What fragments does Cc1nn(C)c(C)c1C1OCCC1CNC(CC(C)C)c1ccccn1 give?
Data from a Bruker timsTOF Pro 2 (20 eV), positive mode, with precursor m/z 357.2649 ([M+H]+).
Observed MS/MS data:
121.0762 <6.8%>, 148.1126 <4.8%>, 177.1393 <100.0%>, 181.1339 <10.2%>
